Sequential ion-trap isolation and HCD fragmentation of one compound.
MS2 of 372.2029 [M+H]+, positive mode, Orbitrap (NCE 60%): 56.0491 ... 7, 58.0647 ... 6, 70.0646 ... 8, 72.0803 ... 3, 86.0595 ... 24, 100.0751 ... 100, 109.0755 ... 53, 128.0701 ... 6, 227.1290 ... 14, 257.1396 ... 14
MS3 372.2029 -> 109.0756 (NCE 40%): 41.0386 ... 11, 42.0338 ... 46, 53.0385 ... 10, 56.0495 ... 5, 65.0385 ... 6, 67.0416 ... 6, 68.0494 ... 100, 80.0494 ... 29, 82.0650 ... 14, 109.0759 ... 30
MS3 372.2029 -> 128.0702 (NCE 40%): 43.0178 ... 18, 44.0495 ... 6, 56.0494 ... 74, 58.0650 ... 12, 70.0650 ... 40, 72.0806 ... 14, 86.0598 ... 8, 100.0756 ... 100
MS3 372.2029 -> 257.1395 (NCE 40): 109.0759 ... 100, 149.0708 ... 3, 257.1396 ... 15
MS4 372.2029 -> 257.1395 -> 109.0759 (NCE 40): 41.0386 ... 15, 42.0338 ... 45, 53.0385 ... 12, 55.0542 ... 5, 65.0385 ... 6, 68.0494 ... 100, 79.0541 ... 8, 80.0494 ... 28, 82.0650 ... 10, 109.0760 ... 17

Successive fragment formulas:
C19H26N5O3+ -(C13H16N4O)-> C6H10NO2+
C19H26N5O3+ -(C5H9NO2)-> C14H17N4O+
Write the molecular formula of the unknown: C19H25N5O3. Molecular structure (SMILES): Cc1cc(C)n(-c2nc3c(c(=O)n2CC(=O)N2CCOCC2)CCCC3)n1.
